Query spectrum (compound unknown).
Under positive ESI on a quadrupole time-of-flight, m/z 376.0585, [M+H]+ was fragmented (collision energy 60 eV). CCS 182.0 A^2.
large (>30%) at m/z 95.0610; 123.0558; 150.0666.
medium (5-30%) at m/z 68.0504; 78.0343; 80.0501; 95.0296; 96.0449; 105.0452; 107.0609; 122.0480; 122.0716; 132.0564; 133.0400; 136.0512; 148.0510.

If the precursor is [M+H]+, then M = 376.0585 - 1.0073 = 375.0512 Da.
Got 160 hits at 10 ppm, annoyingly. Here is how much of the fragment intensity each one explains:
C15H8F3N7S -0.5 ppm, 100%
C13H11F2N3O8 -0.5 ppm, 100%
C9H7F6N7O3 -0.6 ppm, 100%
C14H12F3N3O4S +3.1 ppm, 100%
Fragment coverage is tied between C14H12F3N3O4S and C15H8F3N7S; the assignment is C14H12F3N3O4S (+3.1 ppm, RDBE 9).
Fragment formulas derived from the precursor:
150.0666 C7H8N3O+, loss of C7H5F3O3S
123.0558 C6H7N2O+, loss of C8H6F3NO3S
122.0716 C6H8N3+, loss of C8H5F3O4S
107.0609 C6H7N2+, loss of C8H6F3NO4S
105.0452 C6H5N2+, loss of C8H8F3NO4S
Pieces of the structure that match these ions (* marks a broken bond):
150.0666 *N1CCc2c(nc[nH]c2=O)C1
With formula C14H12F3N3O4S, the structure that explains the spectrum is O=c1[nH]cnc2c1CCN(S(=O)(=O)c1cccc(OC(F)(F)F)c1)C2.
